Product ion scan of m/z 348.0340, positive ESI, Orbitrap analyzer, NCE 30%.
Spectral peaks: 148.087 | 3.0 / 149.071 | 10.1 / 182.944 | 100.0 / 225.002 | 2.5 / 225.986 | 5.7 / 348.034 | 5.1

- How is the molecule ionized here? [M+H]+
- Neutral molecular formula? C15H14BrN3O2
- Elucidated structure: O=C(NCCNC(=O)c1ccccc1Br)c1ccncc1
